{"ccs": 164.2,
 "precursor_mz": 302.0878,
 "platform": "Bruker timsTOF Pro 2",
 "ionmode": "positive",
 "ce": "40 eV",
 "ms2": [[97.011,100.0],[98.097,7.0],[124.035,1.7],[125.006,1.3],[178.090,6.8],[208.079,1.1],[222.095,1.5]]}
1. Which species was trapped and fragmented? [M+H]+
2. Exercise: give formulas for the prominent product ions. 178.090 C7H16NO2S+; 98.097 C6H12N+; 97.011 C5H5S+
3. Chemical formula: C13H19NO3S2
4. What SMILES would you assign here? CCCN(C(=O)Cc1cccs1)C1CCS(=O)(=O)C1
